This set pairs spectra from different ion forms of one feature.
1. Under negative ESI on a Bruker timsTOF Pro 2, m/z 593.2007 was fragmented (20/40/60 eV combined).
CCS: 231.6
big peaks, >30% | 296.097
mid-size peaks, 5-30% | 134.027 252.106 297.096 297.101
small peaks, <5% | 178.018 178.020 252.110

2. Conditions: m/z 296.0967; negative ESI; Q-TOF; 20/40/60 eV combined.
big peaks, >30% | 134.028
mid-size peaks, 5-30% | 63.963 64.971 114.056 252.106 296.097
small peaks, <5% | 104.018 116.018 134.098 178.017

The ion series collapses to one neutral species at 297.1040 from 593.2007 as [2M-H]-, 297.1040 from 296.0967 as [M-H]-.
What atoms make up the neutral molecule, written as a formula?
C14H19NO4S
What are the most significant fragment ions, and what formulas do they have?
from the [M-H]- precursor, 252.106 C13H18NO2S-; 134.028 C4H8NO2S-; 114.056 C5H8NO2-; 64.971 HO2S-; 63.963 O2S-
Connectivity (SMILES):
CC(CS(=O)(=O)N1CC(C)(C(=O)O)C1)c1ccccc1
